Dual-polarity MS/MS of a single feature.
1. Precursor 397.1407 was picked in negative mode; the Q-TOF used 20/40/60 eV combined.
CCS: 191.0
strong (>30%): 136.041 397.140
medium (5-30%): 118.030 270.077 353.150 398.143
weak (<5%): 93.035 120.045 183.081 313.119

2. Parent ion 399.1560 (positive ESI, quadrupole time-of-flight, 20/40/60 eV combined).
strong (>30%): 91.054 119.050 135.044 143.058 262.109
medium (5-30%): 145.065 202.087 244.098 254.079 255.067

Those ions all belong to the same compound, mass 398.1480 from 397.1407 as [M-H]-; 398.1487 from 399.1560 as [M+H]+.
Q: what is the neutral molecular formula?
C21H22N2O6
Label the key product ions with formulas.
from the [M-H]- precursor, 353.150 C20H21N2O4-, 136.041 C7H6NO2-, 120.045 C7H6NO-, 118.030 C7H4NO-, 93.035 C6H5O-
Molecule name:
2-(4-{3-[(2-carbamoylphenoxy)methyl]benzoyl}morpholin-2-yl)acetic acid
Compound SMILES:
c1ccc(OCc2cccc(C(=O)N3CCOC(CC(=O)O)C3)c2)c(C(N)=O)c1
